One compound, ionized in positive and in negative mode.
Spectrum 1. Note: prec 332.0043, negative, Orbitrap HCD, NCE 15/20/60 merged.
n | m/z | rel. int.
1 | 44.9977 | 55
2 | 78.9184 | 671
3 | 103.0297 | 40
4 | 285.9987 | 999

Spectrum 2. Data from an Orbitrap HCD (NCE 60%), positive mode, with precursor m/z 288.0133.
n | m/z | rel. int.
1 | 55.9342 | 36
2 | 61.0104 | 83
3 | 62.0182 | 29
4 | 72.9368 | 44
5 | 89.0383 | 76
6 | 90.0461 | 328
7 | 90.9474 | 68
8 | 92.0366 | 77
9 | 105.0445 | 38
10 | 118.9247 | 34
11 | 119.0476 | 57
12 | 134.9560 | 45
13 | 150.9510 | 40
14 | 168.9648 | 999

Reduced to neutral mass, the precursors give 287.0061 from 332.0043 as [M+HCOO]-; 287.0060 from 288.0133 as [M+H]+.
1. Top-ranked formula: C13H10BrN3
2. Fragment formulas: from the [M+H]+ precursor, 168.9648 C7H6Br+; 119.0476 C6H5N3+; 92.0366 C5H4N2+; 90.0461 C7H6+; 89.0383 C7H5+
3. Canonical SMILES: N#Cc1ccc(NCc2cccc(Br)c2)cn1
